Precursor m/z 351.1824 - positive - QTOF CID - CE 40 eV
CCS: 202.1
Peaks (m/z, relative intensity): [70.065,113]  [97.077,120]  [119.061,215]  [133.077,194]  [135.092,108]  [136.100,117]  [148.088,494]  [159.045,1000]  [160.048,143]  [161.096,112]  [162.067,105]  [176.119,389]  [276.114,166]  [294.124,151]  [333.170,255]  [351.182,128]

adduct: [M+H]+
formula: C20H22N4O2
groups: amide, tertiary amine, aniline nitrogen, benzene ring, pyridine, piperazine, furan
smiles: Cc1cccc2cc(C(=O)Nc3ccc(N4CCN(C)CC4)cn3)oc12
